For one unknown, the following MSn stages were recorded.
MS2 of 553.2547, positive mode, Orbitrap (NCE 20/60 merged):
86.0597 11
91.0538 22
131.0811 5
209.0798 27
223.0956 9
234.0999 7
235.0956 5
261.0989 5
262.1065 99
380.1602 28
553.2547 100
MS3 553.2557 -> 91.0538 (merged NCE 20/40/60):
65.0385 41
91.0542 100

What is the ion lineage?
C30H30N10Na+ -(C23H23N10Na)-> C7H7+
Which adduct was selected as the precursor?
[M+Na]+
Neutral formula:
C30H30N10
Enter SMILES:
c1ccc(Cn2cc(CN(Cc3cn(Cc4ccccc4)nn3)Cc3cn(Cc4ccccc4)nn3)nn2)cc1
